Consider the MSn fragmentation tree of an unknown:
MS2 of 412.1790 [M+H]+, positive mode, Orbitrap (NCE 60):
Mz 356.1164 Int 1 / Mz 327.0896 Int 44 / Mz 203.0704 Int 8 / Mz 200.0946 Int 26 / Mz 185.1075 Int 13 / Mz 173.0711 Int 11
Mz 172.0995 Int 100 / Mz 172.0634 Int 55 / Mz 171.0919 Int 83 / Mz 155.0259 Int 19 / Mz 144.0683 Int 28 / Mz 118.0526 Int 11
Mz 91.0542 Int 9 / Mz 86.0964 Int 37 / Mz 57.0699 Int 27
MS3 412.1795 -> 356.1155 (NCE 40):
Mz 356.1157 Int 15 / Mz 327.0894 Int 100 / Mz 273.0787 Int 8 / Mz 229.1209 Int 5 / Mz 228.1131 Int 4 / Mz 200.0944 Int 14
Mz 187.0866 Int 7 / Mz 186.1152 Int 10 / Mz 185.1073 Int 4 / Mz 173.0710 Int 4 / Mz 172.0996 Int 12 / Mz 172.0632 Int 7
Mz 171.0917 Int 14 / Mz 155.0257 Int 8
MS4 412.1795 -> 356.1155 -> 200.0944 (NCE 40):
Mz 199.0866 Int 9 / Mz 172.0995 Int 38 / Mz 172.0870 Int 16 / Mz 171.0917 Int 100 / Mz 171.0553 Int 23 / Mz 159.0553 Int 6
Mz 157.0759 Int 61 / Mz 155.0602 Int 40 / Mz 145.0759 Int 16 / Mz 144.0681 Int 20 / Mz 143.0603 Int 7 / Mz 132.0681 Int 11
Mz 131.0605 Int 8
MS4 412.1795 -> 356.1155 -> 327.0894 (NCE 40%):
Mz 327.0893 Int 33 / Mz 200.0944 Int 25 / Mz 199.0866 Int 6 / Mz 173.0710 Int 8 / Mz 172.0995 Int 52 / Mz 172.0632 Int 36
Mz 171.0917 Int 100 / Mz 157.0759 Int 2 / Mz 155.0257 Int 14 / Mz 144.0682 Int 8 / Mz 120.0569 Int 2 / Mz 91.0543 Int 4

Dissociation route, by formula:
C23H27ClN3O2+ -(C4H8)-> C19H19ClN3O2+ -(CH3N)-> C18H16ClN2O2+
1. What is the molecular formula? C23H26ClN3O2
2. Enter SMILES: CC(C)(C)N1CC(c2nc3ccccc3n2CCOc2ccccc2Cl)CC1=O
